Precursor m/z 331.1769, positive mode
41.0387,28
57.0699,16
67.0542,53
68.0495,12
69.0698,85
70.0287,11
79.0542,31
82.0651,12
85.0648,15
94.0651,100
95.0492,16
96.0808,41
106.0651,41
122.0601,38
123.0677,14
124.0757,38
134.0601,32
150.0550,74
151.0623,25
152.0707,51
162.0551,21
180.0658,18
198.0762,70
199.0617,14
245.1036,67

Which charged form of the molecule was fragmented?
[M+H]+
Monoisotopic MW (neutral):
330.1692
Top-ranked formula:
C17H22N4O3
Q: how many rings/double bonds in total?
9
Identify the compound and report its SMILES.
C1(C(C)n2nccc2NC(=O)c2coc(C3CCOCC3)n2)CC1
Instrument:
Orbitrap ID-X
Which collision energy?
NCE 60
